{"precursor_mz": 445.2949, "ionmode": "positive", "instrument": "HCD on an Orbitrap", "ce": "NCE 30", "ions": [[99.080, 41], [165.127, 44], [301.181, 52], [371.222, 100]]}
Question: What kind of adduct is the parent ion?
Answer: [M+H-2H2O]+
Question: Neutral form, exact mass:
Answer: 480.3087
Question: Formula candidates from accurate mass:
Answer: C23H40F4N4O2 (0.0 ppm), C23H49ClN4S2 (+0.1 ppm), C27H44O7 (+0.1 ppm), C16H40F4N10S (-1.4 ppm); 41 CHNOPSFCl formulas within 5 ppm
Question: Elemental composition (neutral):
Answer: C27H44O7
Question: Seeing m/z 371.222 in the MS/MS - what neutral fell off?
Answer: C4H10O
Question: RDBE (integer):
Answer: 6
Question: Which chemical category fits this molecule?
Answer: Steroids and steroid derivatives / Bile acids, alcohols and derivatives
Question: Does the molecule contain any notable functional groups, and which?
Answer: ketone, alcohol, steroid-type tetracycle
Question: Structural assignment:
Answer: CC(C)(O)CCC(O)C(C)(O)C1CCC2(O)C3=CC(=O)C4CC(O)C(O)CC4(C)C3CCC12C
Question: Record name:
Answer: 20-HYDROXYECDYSONE
Question: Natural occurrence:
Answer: Rhaponticum carthamoides, Ajuga reptans, Rhaponticum integrifolium, Spinacia oleracea and others
